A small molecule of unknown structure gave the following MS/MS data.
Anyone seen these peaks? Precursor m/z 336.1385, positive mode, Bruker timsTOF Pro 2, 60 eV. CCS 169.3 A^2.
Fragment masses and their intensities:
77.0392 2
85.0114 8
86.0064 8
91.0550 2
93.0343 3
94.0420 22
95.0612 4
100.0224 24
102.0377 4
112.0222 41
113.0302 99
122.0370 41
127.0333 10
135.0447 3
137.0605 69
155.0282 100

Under [M+H]+, neutral M equals 336.1385 - 1.0073 = 335.1312 Da.
Exam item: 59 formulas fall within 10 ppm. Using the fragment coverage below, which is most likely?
C13H22FN3O4S -0.8 ppm, 100%
C16H21N3O3S +2.6 ppm, 100%
C11H22ClN7OS +5.1 ppm, 100%
Tie-break: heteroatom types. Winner C16H21N3O3S (+2.6 ppm, RDBE 8); runner-up C13H22FN3O4S needs more element kinds.
The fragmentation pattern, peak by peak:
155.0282 C6H7N2OS+, loss of C10H15NO2
137.0605 C8H9O2+, loss of C8H13N3OS
127.0333 C5H7N2S+, loss of C11H15NO3
113.0302 C5H7NS+, loss of C11H15N2O3
112.0222 C5H6NS+, loss of C11H16N2O3
100.0224 C4H6NS+, loss of C12H16N2O3
86.0064 C3H4NS+, loss of C13H18N2O3
Substructures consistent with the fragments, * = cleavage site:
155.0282 *C(=O)NCc1scnc1C
127.0333 *NCc1scnc1C
113.0302 *Cc1scnc1C
112.0222 *Cc1scnc1C
Formula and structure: C16H21N3O3S; CCOc1ccc(CNC(=O)NCc2scnc2C)cc1OC
